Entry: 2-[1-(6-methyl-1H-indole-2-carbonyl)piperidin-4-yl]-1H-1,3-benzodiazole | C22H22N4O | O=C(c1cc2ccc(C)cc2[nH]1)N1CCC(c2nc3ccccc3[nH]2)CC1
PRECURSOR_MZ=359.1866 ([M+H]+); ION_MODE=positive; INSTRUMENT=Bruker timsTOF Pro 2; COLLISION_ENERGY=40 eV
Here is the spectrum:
158.0607 / 1.000 = C10H8NO+,
202.1347 / 0.943 = C12H16N3+,
228.1138 / 0.430 = C13H14N3O+,
185.1080 / 0.226 = C12H13N2+,
130.0659 / 0.135 = C9H8N+,
200.1189 / 0.085 = C12H14N3+,
103.0546 / 0.081,
119.0609 / 0.031 = C7H7N2+
CCS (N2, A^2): 191.0
